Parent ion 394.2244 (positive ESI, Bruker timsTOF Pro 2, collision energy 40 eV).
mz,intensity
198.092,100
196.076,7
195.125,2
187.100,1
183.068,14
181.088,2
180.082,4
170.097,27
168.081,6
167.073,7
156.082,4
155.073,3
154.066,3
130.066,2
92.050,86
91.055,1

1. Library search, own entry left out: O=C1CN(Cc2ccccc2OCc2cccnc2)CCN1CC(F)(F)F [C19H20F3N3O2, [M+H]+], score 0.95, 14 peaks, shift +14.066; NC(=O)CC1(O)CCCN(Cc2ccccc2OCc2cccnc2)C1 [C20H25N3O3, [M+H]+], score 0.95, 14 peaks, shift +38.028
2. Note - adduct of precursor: [M+H]+
3. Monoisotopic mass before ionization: 393.2165
4. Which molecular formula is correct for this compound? C22H27N5O2
5. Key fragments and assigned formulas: 198.092 C13H12NO+; 196.076 C13H10NO+; 180.082 C13H10N+; 170.097 C12H12N+; 168.081 C12H10N+; 167.073 C12H9N+; 156.082 C11H10N+; 92.050 C6H6N+
6. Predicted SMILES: CN(C)c1noc(C2CCCN(Cc3ccccc3OCc3cccnc3)C2)n1
